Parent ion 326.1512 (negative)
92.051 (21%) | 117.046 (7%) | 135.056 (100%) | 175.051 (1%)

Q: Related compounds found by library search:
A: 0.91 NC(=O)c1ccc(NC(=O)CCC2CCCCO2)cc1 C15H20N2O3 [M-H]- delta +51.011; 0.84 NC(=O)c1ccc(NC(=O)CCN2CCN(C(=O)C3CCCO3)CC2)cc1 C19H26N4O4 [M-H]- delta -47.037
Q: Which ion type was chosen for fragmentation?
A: [M-H]-
Q: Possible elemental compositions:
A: C18H21N3O3 (+0.6 ppm), C15H28ClF2NS (-4.4 ppm), C14H27ClFNO4 (-8.5 ppm), C14H17N9O (+8.8 ppm), C10H22FN5O6 (+9.4 ppm); 37 CHNOPSFCl formulas within 10 ppm
Q: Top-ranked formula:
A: C18H21N3O3
Q: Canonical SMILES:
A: COc1ccc(C)cc1NCCC(=O)Nc1ccc(C(N)=O)cc1
Q: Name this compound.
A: 4-{3-[(2-methoxy-5-methylphenyl)amino]propanamido}benzamide
Q: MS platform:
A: Bruker timsTOF Pro 2
Q: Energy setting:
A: 40 eV
Q: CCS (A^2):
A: 186.0
